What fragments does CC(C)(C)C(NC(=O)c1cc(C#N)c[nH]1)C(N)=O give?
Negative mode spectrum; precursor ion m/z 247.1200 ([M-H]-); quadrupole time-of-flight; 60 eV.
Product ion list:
INTENSE: [90.022 [C5H2N2-],116.026 [C6H2N3-]]
MODERATE: [89.015 [C5HN2-]]
FAINT: [118.017 [C6H2N2O-],129.033]
